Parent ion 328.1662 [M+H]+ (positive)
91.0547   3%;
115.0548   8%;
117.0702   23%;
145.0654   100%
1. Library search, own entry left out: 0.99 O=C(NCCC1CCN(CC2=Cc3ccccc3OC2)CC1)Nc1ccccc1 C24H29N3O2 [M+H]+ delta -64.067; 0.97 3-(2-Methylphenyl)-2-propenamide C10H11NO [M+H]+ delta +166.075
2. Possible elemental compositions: C13H24F3N3OS (-0.9 ppm), C15H22FN3O4 (-1.6 ppm), C9H23FN7O3P (+1.6 ppm), C18H21N3O3 (+1.9 ppm), C17H26ClNO3 (-3.7 ppm); 36 CHNOPSFCl formulas within 10 ppm
3. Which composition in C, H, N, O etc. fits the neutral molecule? C18H21N3O3
4. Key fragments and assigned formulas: 145.0654 C10H9O+, 117.0702 C9H9+, 115.0548 C9H7+
5. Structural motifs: amide, benzene ring
6. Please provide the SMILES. Cc1noc(C)c1N(C)C(=O)CNC(=O)c1ccc2c(c1)CCC2
7. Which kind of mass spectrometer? Bruker timsTOF Pro 2
8. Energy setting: 40 eV
9. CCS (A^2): 184.5
